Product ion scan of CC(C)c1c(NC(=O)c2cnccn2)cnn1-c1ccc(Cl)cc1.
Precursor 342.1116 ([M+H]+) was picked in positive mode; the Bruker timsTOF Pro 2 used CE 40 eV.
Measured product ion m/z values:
[79.030, 49]
[107.025, 15]
[111.000, 13]
[138.011, 100]
[163.062, 13]
[180.058, 37]
[219.069, 16]
[220.028, 18]
[220.065, 11]
[244.064, 36]
[262.075, 32]
[282.055, 71]
CCS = 183.3
